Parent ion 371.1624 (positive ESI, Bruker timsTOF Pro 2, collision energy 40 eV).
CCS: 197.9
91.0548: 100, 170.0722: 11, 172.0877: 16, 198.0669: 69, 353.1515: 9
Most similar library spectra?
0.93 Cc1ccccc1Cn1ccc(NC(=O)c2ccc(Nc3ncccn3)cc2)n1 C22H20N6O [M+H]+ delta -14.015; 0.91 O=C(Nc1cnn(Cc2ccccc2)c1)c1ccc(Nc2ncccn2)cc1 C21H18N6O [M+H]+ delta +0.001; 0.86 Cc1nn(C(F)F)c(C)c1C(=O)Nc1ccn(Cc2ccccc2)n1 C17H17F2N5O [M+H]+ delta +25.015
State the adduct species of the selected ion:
[M+H]+
Formula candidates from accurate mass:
C21H18N6O (+2.5 ppm), C17H23FN2O6 (+3.0 ppm), C26H20F2 (+4.9 ppm), C12H26N4O7S (+7.8 ppm); 83 CHNOPSFCl formulas within 10 ppm
Chemical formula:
C21H18N6O
MS2 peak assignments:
353.1515 C21H17N6+, 198.0669 C11H8N3O+, 172.0877 C10H10N3+, 170.0722 C10H8N3+, 91.0548 C7H7+
Losses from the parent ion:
H2O (water) to 353.1515
Informative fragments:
91.0548 = benzyl/tropylium
Compound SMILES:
O=C(Nc1ccn(Cc2ccccc2)n1)c1ccc(Nc2ncccn2)cc1
Name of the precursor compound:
N-(1-benzyl-1H-pyrazol-3-yl)-4-[(pyrimidin-2-yl)amino]benzamide
